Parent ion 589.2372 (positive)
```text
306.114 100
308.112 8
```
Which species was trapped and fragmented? [2M+Na]+. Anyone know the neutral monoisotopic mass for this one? 283.1242. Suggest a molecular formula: C14H21NO3S. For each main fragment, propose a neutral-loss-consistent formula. 306.114 C14H21NNaO3S+. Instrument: Bruker timsTOF Pro 2. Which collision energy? 40 eV. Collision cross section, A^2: 257.1.
